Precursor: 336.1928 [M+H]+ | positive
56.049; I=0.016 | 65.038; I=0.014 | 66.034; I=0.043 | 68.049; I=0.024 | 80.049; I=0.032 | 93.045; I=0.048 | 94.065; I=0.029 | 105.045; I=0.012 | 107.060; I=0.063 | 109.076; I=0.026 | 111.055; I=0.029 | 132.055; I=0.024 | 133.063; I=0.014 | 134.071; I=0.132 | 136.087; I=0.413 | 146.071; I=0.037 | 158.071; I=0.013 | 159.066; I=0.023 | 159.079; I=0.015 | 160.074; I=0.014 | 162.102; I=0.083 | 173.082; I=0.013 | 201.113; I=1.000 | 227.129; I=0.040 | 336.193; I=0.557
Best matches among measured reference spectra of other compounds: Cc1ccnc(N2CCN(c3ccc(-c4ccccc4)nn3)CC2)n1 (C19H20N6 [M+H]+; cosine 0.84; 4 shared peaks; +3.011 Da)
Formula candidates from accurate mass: C14H26FN3O5 (-0.4 ppm), C10H22F5N7 (-0.5 ppm), C18H21N7 (-1.0 ppm), C17H31ClFNS (+1.6 ppm), C16H30ClNO4 (-2.4 ppm); 12 CHNOPSFCl formulas within 5 ppm
Molecular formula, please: C18H21N7
Q: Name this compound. 2-(4-{2-cyclopropylpyrazolo[1,5-a]pyrazin-4-yl}piperazin-1-yl)-4-methylpyrimidine
Translate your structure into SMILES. Cc1ccnc(N2CCN(c3nccn4nc(C5CC5)cc34)CC2)n1
Instrument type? Orbitrap ID-X, MSn scans merged into one pseudo-MS2
Energy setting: stepped or merged NCE 20/40/45/60
